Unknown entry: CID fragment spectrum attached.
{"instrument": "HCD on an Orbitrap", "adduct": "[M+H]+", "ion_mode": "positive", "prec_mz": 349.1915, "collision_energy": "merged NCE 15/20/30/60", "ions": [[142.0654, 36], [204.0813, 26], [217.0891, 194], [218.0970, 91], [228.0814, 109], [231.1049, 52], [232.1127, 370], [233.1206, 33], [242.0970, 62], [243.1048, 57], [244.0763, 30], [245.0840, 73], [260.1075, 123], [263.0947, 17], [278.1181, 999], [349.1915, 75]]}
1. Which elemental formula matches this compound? C22H24N2O2
2. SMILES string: Cc1ccc(C(=CCN2CCCC2)c2cccc(C=CC(=O)O)n2)cc1
3. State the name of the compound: Acrivastine
